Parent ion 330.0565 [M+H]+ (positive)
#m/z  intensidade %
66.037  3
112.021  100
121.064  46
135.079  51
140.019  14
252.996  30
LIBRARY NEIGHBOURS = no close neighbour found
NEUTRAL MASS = 329.0489
CANDIDATE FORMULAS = C14H16ClNO4S (+1.1 ppm), C9H10F3N3O7 (+6.5 ppm), C8H16Cl2F3N3O3 (-8.7 ppm); 88 CHNOPSFCl formulas within 10 ppm
FORMULA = C14H16ClNO4S
SMILES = S(=O)(=O)(c1ccc(C)cc1Cl)N1CCCC2CC21C(=O)O
INSTRUMENT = Bruker timsTOF Pro 2
COLLISION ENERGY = 40 eV
CCS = 173.9
